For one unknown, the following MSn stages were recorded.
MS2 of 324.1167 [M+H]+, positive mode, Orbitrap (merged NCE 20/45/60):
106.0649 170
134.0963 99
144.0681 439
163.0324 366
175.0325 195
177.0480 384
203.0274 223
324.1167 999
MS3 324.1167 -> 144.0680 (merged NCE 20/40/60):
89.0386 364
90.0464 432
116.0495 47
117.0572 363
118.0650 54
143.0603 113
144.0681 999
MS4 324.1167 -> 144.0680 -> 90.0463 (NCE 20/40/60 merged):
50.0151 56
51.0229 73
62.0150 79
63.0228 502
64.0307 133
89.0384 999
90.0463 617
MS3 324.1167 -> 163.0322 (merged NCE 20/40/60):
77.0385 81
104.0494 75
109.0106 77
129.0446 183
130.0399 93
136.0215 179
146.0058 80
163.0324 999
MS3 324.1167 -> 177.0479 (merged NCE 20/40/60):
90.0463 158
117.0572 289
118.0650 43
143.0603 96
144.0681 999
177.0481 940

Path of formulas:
C18H18N3OS+ -(C10H11NO)-> C8H7N2S+
C18H18N3OS+ -(C9H9NO)-> C9H9N2S+
1. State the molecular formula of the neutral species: C18H17N3OS
2. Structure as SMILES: C(=O)(CSc1ncnc2ccccc12)Nc1ccc(CC)cc1
